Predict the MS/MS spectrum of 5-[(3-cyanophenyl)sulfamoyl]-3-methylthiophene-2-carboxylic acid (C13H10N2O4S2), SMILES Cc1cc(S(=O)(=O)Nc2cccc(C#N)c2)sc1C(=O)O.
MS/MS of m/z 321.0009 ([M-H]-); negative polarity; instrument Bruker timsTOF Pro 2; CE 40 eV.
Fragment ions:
117.046 100 C7H5N2-
70.995 32
155.061 22
198.025 16
141.046 15
116.037 12
213.049 7
277.012 6 C12H9N2O2S2-
CCS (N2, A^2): 166.7
